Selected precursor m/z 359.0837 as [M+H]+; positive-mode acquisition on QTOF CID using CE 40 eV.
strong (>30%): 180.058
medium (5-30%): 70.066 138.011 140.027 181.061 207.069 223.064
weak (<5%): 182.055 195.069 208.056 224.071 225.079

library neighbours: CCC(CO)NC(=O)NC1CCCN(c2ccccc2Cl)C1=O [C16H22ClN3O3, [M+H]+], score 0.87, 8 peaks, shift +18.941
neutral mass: 358.0754
candidate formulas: C9H14F3N6O4P (-0.6 ppm), C10H14ClF3N6O3 (-1.1 ppm), C15H19ClN2O4S (+2.8 ppm), C16H9F3N6O (-7.2 ppm); 133 CHNOPSFCl formulas within 10 ppm
formula: C15H19ClN2O4S
precursor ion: C15H20ClN2O4S+
name: N-[1-(2-chlorophenyl)-2-oxopiperidin-3-yl]-2-methanesulfonylpropanamide
smiles: CC(C(=O)NC1CCCN(c2ccccc2Cl)C1=O)S(C)(=O)=O
